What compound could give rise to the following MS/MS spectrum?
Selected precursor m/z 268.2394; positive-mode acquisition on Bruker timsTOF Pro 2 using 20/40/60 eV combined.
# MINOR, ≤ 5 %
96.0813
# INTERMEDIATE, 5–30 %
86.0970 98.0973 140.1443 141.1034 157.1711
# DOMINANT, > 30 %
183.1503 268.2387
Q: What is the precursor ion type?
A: [M+H]+
Q: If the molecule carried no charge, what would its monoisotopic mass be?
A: 267.2311
Q: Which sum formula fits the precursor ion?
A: C15H30N3O+
Q: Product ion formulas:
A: 183.1503 C10H19N2O+; 157.1711 C9H21N2+; 141.1034 C7H13N2O+; 140.1443 C9H18N+; 98.0973 C6H12N+; 96.0813 C6H10N+; 86.0970 C5H12N+
Q: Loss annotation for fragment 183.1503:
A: C5H11N
Q: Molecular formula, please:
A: C15H29N3O
Q: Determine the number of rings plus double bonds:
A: 3
Q: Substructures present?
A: tertiary amine; urea; piperidine
Q: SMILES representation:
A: CC(NC(=O)NCC1CCCN(C(C)C)C1)C1CC1
Q: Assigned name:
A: 3-(1-cyclopropylethyl)-1-{[1-(propan-2-yl)piperidin-3-yl]methyl}urea
